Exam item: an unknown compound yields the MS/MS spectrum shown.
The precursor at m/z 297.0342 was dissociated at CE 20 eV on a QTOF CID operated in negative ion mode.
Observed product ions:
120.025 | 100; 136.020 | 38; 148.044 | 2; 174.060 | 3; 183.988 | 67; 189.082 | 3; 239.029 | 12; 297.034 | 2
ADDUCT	[M-H]-
FORMULA	C12H11FN2O4S
RDBE	8
SMILES	C=CCN(CC(=O)O)S(=O)(=O)c1cccc(F)c1C#N
